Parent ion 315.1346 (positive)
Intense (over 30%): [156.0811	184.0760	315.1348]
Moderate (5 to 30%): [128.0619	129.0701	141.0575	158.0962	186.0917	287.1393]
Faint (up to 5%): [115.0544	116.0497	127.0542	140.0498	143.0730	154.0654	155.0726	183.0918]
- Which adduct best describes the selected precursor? [M+H]+
- Write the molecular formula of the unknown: C17H18N2O4
- From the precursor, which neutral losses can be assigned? CO (carbon monoxide) to 287.1393
- functional_groups: carboxylic acid, amide, benzene ring, pyridine, morpholine
- Annotated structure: Cc1ccc2cc(C(=O)N3CCOC(C(=O)O)C3)c(C)nc2c1
- MS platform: Bruker timsTOF Pro 2
- CE: stepped 20/40/60 eV
- CCS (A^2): 171.5
